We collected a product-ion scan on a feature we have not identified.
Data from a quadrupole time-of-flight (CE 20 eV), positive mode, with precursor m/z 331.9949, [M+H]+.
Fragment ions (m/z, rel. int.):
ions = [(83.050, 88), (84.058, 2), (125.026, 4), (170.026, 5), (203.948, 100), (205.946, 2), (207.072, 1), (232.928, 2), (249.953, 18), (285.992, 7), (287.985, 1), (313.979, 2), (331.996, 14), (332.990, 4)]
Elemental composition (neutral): C12H14BrNO3S
Candidate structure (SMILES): CC1CC1C(=O)NC(Cc1sccc1Br)C(=O)O
Title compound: (2S)-3-(3-bromothiophen-2-yl)-2-[(2-methylcyclopropyl)formamido]propanoic acid
